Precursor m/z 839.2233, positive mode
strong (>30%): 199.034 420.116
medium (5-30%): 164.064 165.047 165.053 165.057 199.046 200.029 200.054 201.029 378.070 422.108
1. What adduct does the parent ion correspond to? [2M+H]+
2. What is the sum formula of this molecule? C20H22ClN3O3S
3. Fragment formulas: 200.029 C9H11ClNS+
4. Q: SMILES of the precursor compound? COc1cccc(-c2nnc(NCc3c(Cl)cccc3SC(C)C)o2)c1OC
5. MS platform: Bruker timsTOF Pro 2
6. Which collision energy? 60 eV
7. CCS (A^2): 287.8
